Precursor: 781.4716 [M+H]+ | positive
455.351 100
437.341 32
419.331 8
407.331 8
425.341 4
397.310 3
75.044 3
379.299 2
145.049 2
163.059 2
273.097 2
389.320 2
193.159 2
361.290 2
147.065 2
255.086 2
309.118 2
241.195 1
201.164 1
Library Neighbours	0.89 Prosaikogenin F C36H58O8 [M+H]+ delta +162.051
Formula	C42H68O13
Fragments	455.351 C30H47O3+; 437.341 C30H45O2+; 419.331 C30H43O+
Name	saikosaponin B
Smiles	CC1OC(OC2CCC3(C)C(CCC4(C)C3C=CC3=C5CC(C)(C)CCC5(CO)C(O)CC34C)C2(C)CO)C(O)C(OC2OC(CO)C(O)C(O)C2O)C1O
Reported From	Bupleurum falcatum, Bupleurum smithii, Bupleurum chinense
Instrument	Orbitrap ID-X
Collision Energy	15% (normalized)
